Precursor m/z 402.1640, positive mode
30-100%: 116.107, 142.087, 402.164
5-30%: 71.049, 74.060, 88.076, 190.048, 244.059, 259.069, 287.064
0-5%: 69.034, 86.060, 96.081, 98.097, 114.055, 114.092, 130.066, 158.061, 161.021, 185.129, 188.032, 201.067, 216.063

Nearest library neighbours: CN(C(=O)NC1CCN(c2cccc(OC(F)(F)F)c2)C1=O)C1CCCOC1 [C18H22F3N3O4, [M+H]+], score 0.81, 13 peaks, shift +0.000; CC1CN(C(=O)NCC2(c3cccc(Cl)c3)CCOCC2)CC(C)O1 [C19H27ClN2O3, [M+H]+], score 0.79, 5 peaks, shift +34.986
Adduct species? [M+H]+
Anyone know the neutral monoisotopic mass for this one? 401.1562
Empirical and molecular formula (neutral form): C18H22F3N3O4
Q: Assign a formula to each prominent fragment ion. 287.064 C12H10F3N2O3+, 244.059 C11H9F3NO2+, 190.048 C8H7F3NO+, 142.087 C7H12NO2+, 116.107 C6H14NO+, 88.076 C4H10NO+, 74.060 C3H8NO+, 71.049 C4H7O+
Resolved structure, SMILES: CCN(C(=O)NC1CCN(c2cccc(OC(F)(F)F)c2)C1=O)C1CCOC1
Which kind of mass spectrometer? Bruker timsTOF Pro 2
CE: 20/40/60 eV combined
CCS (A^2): 192.3
